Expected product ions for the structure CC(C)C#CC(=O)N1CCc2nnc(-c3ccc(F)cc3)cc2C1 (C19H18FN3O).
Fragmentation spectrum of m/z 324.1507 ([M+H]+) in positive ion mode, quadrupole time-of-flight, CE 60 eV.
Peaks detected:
- tall [30-100%]: 226.0778 [C13H9FN3+] 227.0857 228.0923 [C13H11FN3+]
- medium [5-30%]: 80.0497 [C5H6N+] 95.0299 [C6H4F+] 107.0613 122.0409 133.0456 185.0638 [C12H8FN+] 187.0672 [C11H8FN2+] 201.0833 [C12H10FN2+] 213.0810 [C13H10FN2+] 214.0797 [C12H9FN3+] 225.0817 238.0796 [C14H9FN3+] 252.0940 [C15H11FN3+]
CCS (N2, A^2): 187.6
